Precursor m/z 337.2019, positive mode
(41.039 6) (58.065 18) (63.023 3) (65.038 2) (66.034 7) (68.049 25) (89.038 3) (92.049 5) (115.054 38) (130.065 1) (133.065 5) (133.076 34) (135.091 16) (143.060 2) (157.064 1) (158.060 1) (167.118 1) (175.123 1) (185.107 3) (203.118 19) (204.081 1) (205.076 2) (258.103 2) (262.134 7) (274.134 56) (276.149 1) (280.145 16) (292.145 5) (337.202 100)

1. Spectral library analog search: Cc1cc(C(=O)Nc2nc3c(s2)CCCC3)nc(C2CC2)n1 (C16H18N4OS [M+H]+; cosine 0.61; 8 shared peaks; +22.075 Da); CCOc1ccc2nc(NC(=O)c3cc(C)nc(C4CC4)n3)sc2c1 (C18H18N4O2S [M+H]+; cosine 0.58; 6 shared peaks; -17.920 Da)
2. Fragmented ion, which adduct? [M+H]+
3. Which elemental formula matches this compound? C20H24N4O
4. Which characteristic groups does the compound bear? amide, tertiary amine, benzene ring, pyrimidine
5. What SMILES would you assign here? CCN1CCc2c(cccc2NC(=O)c2cc(C)nc(C3CC3)n2)C1
6. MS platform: Orbitrap ID-X, MSn scans merged into one pseudo-MS2
7. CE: merged NCE 20/40/45/60
